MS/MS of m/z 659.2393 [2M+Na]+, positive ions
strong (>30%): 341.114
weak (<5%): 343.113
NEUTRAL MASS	318.1247
FORMULA	C16H19ClN4O
INSTRUMENT	Bruker timsTOF Pro 2
COLLISION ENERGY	stepped 20/40/60 eV
CCS	251.9
